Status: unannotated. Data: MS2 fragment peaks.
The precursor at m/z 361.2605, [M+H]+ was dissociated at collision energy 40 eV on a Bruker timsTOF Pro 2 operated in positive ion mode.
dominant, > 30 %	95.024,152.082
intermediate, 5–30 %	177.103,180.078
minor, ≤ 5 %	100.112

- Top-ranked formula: C20H32N4O2
- Elucidated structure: CCN(CC(=O)N1CCCCCC1)C(=O)c1ccn(C2CCCCC2)n1
- Which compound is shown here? N-[2-(azepan-1-yl)-2-oxoethyl]-1-cyclohexyl-N-ethyl-1H-pyrazole-3-carboxamide
